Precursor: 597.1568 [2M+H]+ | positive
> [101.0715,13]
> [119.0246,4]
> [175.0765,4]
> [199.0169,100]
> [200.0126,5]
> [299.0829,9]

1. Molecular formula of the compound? C11H14N4O4S
2. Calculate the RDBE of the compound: 7
3. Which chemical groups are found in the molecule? lactam; sulfone; urea; pyridine; piperazine
4. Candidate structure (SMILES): CS(=O)(=O)c1ccc(NC(=O)N2CCNC(=O)C2)cn1
5. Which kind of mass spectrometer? Bruker timsTOF Pro 2
6. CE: 60 eV
7. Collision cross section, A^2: 226.5
